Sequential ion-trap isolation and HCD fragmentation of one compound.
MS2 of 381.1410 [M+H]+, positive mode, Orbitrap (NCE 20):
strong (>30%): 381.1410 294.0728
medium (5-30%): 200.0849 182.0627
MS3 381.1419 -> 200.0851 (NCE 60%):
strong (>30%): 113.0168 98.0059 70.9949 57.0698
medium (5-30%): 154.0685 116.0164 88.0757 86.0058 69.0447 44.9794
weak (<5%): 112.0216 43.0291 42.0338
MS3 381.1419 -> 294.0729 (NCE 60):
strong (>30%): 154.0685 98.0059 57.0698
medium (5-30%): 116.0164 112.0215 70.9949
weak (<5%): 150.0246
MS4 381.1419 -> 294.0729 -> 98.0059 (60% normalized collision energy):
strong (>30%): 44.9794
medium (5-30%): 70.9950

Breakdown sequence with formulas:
C17H25N4O2S2+ -(C9H11NOS)-> C8H14N3OS+
C17H25N4O2S2+ -(C4H9NO)-> C13H16N3OS2+ -(C9H12N2OS)-> C4H4NS+
{"formula": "C17H24N4O2S2", "smiles": "CC(C)(C)c1nc(CC(=O)Nc2nc(CN3CCOCC3)cs2)cs1"}
